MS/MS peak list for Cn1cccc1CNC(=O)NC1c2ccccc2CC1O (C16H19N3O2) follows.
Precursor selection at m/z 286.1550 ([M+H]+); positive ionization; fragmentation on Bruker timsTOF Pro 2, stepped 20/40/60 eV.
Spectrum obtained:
Ion m/z | height | label
---: | ---: | ---:
82.066 | 0.021 | C5H8N+
93.058 | 0.054 | C6H7N+
94.066 | 1.000 | C6H8N+
103.055 | 0.025 | C8H7+
105.070 | 0.053 | C8H9+
115.055 | 0.032 | C9H7+
133.066 | 0.399 | C9H9O+
150.092 | 0.059 | C9H12NO+
Collision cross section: 161.9
